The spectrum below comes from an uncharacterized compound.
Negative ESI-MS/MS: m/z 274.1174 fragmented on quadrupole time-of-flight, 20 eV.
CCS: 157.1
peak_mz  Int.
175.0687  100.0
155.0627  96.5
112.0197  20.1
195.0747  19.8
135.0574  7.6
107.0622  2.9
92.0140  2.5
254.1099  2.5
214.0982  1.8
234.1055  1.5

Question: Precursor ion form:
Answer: [M-H]-
Question: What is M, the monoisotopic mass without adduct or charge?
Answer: 275.1245
Question: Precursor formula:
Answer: C12H15F3N3O-
Question: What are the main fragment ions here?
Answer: 195.0747 C7H10F3N2O-; 175.0687 C7H9F2N2O-; 155.0627 C7H8FN2O-; 135.0574 C7H7N2O-
Question: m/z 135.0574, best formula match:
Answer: C7H7N2O-
Question: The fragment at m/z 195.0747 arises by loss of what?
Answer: C5H5N
Question: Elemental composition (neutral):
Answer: C12H16F3N3O
Question: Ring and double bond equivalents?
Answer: 5
Question: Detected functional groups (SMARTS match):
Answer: amide; tertiary amine; pyrrolidine; trifluoromethyl
Question: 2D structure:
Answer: CN1CC(C(=O)NCc2ccc[nH]2)C(C(F)(F)F)C1
